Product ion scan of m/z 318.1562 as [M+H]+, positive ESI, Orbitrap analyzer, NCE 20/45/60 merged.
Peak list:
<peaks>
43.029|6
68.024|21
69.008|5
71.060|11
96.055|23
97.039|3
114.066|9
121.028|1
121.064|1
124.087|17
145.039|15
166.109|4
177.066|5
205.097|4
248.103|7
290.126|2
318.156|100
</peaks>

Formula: C15H19N5O3
Smiles: CCNc1nc(NCC)nc(Oc2ccc(C(=O)OC)cc2)n1
